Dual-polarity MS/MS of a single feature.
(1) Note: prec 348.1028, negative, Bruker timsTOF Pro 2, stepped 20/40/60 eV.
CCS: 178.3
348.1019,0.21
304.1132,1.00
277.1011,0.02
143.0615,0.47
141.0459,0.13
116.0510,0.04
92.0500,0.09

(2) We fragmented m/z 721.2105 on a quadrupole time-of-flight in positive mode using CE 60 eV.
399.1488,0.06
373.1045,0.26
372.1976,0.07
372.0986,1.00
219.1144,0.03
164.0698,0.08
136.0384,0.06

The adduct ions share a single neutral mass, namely 349.1101 from 348.1028 as [M-H]-, 349.1106 from 721.2105 as [2M+Na]+.
Q: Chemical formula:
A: C16H19N3O4S
Q: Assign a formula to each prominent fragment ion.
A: from the [2M+Na]+ precursor, 372.0986 C16H19N3NaO4S+
Q: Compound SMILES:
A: O=C(O)CC1CCCCN1S(=O)(=O)c1cnn(-c2ccccc2)c1
